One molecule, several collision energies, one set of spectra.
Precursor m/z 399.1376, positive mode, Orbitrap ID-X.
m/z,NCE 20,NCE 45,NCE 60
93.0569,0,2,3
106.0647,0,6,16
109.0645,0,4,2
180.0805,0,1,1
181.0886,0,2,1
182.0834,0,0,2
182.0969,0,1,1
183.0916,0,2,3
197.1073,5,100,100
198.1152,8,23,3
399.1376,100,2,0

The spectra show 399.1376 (C21H23N2O4S+) as the strongest signal at low energy, with 197.1073 (C13H13N2+) taking its place at high energy.
Question: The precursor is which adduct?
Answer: [M+H]+
Question: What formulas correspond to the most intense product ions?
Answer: 197.1073 C13H13N2+, 106.0647 C7H8N+
Question: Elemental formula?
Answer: C21H22N2O4S
Question: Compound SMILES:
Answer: COc1ccc(OC)c(S(=O)(=O)Nc2cccc(CCc3ccccn3)c2)c1
Question: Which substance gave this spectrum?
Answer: 2,5-dimethoxy-N-[3-(2-pyridin-2-ylethyl)phenyl]benzenesulfonamide
